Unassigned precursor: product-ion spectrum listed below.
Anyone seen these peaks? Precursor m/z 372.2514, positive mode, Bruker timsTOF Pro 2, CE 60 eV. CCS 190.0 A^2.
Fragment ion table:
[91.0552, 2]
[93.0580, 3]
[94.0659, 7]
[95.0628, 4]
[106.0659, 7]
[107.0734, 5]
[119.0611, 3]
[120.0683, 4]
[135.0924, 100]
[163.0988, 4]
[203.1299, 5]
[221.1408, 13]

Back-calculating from [M+H]+, 372.2514 - 1.0073 yields a neutral mass of 371.2441 Da.
26 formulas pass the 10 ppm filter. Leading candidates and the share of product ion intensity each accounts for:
C16H30FN7O2 -1.0 ppm, 97%
C19H29N7O +2.1 ppm, 97%
C17H34N5O2P -2.4 ppm, 97%
Fragment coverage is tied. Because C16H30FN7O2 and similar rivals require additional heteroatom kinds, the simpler C19H29N7O is chosen (+2.1 ppm; RDBE 9).
Major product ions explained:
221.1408 C11H17N4O+, loss of C8H13N3
203.1299 C11H15N4+, loss of C8H15N3O
135.0924 C8H11N2+, loss of C11H19N5O
107.0734 C7H9N+, loss of C12H21N6O
106.0659 C7H8N+, loss of C12H22N6O
95.0628 C5H7N2+, loss of C14H23N5O
94.0659 C6H8N+, loss of C13H22N6O
Compound: CN(C)c1cc(N2CC(O)CC2CNCc2c3c(nn2C)CCC3)ncn1; Formula: C19H29N7O
